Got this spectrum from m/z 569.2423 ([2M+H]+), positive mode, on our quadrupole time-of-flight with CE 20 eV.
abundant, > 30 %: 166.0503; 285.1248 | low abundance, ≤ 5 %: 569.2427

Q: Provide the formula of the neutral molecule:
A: C13H17FN2O4
Q: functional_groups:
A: amide; alcohol; pyridine; pyrrolidine
Q: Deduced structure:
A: Cc1cc(O)cc(=O)n1CC(=O)N1CC(F)CC1CO
